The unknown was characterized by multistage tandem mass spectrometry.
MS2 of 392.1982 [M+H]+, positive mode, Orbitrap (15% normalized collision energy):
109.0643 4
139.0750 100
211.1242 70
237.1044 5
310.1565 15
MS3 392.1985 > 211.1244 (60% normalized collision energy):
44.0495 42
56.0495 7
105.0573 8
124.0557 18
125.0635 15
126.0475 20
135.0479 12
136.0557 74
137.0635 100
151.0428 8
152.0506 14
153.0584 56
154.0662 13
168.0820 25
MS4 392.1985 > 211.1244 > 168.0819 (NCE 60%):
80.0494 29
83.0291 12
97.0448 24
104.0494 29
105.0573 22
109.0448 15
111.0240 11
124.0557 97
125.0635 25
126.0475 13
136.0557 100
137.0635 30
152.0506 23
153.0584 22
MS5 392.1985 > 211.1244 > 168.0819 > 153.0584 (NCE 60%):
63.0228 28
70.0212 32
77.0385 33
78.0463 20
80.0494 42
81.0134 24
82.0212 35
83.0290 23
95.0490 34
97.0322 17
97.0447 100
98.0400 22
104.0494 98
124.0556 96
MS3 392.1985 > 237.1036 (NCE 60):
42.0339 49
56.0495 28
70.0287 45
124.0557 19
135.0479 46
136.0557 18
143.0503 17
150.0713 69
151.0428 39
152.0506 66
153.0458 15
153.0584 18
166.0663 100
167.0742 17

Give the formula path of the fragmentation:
C20H27FN3O4+ -(C9H11NO3)-> C11H16FN2O+ -(C2H5N)-> C9H11FNO+ -(CH3)-> C8H8FNO+
C20H27FN3O4+ -(C8H13NO2)-> C12H14FN2O2+
{"formula": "C20H26FN3O4", "smiles": "Fc1ccc(N2CCN(C(=O)NC(COC)c3ccc(C)o3)CC2)cc1OC"}
